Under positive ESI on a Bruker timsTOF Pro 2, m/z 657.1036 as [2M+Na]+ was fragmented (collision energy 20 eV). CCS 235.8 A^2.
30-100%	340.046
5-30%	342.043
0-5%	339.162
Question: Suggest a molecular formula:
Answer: C15H12ClN3O3
Question: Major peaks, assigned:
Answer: 340.046 C15H12ClN3NaO3+
